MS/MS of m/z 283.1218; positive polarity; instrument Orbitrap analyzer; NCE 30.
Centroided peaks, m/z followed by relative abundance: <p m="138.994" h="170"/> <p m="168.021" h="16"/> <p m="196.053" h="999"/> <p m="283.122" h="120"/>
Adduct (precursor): [M+H]+. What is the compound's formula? C14H19ClN2O2. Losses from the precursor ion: C4H9NO (morpholine) to 196.053. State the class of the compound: Benzenoids > Benzene and substituted derivatives > Benzoic acids and derivatives. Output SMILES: O=C(NCCCN1CCOCC1)c1ccc(Cl)cc1. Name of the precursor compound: Eprobemide.
